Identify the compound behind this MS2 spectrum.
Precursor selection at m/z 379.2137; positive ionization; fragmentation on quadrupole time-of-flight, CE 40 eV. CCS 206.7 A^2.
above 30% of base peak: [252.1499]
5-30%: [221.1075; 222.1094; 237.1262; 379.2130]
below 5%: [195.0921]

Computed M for [M+H]+: 379.2137 - 1.0073 = 378.2064
Entry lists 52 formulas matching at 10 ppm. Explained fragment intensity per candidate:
C22H26N4O2 +2.2 ppm, 100%
C15H23FN10O +6.3 ppm, 92%
C17H24F2N8 -7.3 ppm, 92%
Best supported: C22H26N4O2, mass error +2.2 ppm, RDBE 12.
Identify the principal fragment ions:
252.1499 C16H18N3+, loss of C6H9NO2
221.1075 C15H13N2+, loss of C7H14N2O2
Fragment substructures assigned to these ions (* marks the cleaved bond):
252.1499 *N(C)C(C)c1ccc(-n2cnc3ccccc32)cc1
221.1075 *C(C)c1ccc(-n2cnc3ccccc32)cc1
It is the C22H26N4O2 compound drawn as CC(c1ccc(-n2cnc3ccccc32)cc1)N(C)C(=O)NC1CCOCC1.
